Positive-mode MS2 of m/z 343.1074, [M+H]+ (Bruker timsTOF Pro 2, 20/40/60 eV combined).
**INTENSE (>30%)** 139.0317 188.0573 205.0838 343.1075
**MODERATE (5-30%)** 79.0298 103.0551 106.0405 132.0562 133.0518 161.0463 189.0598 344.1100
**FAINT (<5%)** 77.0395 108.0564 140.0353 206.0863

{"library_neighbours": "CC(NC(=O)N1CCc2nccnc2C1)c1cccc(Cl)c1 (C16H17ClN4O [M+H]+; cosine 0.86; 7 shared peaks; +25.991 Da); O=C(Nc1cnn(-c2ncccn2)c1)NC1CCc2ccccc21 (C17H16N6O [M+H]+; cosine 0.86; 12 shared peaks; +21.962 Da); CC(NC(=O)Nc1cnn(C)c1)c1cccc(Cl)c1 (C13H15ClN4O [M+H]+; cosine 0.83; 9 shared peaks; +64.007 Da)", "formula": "C16H15ClN6O", "fragments": "205.0838 C8H9N6O+, 188.0573 C8H6N5O+, 139.0317 C8H8Cl+", "smiles": "CC(NC(=O)Nc1cnn(-c2ncccn2)c1)c1ccc(Cl)cc1"}
